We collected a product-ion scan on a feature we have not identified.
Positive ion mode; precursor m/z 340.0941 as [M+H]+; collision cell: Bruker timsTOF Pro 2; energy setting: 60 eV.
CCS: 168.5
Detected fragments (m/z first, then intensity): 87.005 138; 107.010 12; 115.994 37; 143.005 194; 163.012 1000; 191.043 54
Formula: C12H16F3N3O3S
Name: N-(1,1-dioxo-1lambda6-thiolan-3-yl)-1-ethyl-N-methyl-3-(trifluoromethyl)-1H-pyrazole-4-carboxamide
Smiles: CCn1cc(C(=O)N(C)C2CCS(=O)(=O)C2)c(C(F)(F)F)n1
